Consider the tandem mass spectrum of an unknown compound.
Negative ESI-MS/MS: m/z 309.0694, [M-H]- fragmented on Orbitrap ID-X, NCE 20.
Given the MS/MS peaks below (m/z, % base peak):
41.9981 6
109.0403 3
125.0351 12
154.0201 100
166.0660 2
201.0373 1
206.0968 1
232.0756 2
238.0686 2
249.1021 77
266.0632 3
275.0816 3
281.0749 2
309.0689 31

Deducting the [M-H]- adduct from the precursor gives 309.0694 + 1.0073 = 310.0767 Da.
Q: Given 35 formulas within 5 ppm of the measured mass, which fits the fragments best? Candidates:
C9H18N4O4S2 -0.9 ppm, 98%
C17H14N2O2S -3.0 ppm, 100%
C8H16FN6O2PS -3.3 ppm, 100%
C9H16ClFN6OS -3.9 ppm, 93%
Both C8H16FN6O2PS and C17H14N2O2S rationalize the MS/MS pattern to the same extent, and the correct formula is C17H14N2O2S (-3.0 ppm, RDBE 12).
Product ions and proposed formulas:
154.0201 C6H6N2OS-, loss of C11H7O
41.9981 CNO-, loss of C16H13NOS; cyanate
Which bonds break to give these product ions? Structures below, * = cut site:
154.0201 *CSc1nc(=O)cc(C)[nH]1
Note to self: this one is Cc1cc(=O)nc(SCC(=O)c2cccc3ccccc23)[nH]1, C17H14N2O2S.
